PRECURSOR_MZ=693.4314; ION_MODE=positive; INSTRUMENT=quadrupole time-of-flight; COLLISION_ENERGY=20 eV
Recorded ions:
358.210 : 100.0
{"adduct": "[2M+Na]+", "formula": "C18H29N3O3"}
